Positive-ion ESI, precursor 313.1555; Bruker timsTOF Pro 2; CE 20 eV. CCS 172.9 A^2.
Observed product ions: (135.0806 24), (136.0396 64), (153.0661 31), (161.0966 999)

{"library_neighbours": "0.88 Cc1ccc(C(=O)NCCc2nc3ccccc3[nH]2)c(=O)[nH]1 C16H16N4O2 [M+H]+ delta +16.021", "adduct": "[M+H]+", "formula": "C18H20N2O3", "fragments": "161.0966 C11H13O+; 153.0661 C7H9N2O2+; 136.0396 C7H6NO2+", "groups": "amide; methoxy; benzene ring", "smiles": "COc1ccc2c(c1)CCCN(C(=O)c1ncoc1C1CC1)C2"}
